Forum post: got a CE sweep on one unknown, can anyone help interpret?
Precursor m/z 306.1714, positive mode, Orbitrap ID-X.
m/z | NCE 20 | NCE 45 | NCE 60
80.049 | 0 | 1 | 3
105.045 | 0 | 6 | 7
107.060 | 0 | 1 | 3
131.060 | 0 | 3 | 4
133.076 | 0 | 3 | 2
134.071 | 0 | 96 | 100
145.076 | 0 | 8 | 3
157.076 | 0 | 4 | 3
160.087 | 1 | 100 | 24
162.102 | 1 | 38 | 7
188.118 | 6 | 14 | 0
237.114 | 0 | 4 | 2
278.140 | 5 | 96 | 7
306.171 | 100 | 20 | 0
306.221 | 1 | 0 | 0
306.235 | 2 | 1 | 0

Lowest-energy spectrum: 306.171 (C18H20N5+) on top. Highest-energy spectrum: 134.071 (C7H8N3+) on top.
Give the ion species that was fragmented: [M+H]+. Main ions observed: 278.140 C16H16N5+; 188.118 C11H14N3+; 162.102 C9H12N3+; 160.087 C9H10N3+; 134.071 C7H8N3+. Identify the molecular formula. C18H19N5. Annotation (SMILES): n1cnc(N2CC(n3cnc4ccccc43)C2)cc1C1CCC1.
